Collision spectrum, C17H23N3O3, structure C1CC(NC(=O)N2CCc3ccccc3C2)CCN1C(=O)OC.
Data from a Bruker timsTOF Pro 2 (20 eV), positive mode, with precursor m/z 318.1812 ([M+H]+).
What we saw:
117.0687 2 C9H9+
134.0970 100 C9H12N+
142.0647 3 C10H8N+
142.0867 8 C7H12NO2+
160.0762 80 C10H10NO+
185.0920 6 C8H13N2O3+
286.1561 9 C16H20N3O2+
318.1811 7 C17H24N3O3+
Collision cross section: 176.2
